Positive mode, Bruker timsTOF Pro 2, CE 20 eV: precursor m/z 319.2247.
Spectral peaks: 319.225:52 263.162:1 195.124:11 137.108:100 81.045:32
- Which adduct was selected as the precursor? [M+H]+
- Monoisotopic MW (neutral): 318.2168
- Propose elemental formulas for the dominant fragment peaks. 195.124 C9H15N4O+, 137.108 C8H13N2+, 81.045 C4H5N2+
- Provide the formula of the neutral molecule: C16H26N6O
- What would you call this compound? 4-[(1-tert-butyl-1H-pyrazol-4-yl)methyl]-2-(4-ethyl-4H-1,2,4-triazol-3-yl)morpholine
- Connectivity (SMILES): CCn1cnnc1C1CN(Cc2cnn(C(C)(C)C)c2)CCO1
